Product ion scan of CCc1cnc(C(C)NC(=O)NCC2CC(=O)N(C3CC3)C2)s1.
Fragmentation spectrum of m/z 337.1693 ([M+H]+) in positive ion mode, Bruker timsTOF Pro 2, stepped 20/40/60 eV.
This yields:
| m/z | norm. int. | annotation |
| ---: | ---: | ---: |
| 87.026 | 58 |  |
| 125.030 | 90 | C6H7NS+ |
| 140.053 | 999 | C7H10NS+ |
| 142.050 | 55 |  |
| 155.118 | 31 | C8H15N2O+ |
| 157.080 | 194 | C7H13N2S+ |
| 183.059 | 73 | C8H11N2OS+ |
| 337.170 | 92 | C16H25N4O2S+ |
Collision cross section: 176.1
